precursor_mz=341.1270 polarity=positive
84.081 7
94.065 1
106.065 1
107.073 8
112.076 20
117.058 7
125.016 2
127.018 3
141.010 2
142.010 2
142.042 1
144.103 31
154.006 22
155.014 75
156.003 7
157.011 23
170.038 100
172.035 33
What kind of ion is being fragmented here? [M+H]+
Which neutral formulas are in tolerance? C13H24O8S (+1.6 ppm), C16H21ClN2O4 (+2.2 ppm), C11H21ClF4N2O3 (+6.0 ppm), C10H19F2N6O3P (-8.0 ppm); 72 CHNOPSFCl formulas within 10 ppm
Anyone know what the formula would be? C16H21ClN2O4
For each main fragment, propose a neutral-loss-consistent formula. 170.038 C8H9ClNO+; 154.006 C7H5ClNO+; 144.103 C7H14NO2+
Any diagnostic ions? 84.081 = tetrahydropyridinium (piperidine type)
Suggested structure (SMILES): COC(=O)C1CCN(C(=O)CNc2cc(Cl)ccc2OC)CC1
Instrument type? Bruker timsTOF Pro 2
Which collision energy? 40 eV
Collision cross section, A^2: 179.8
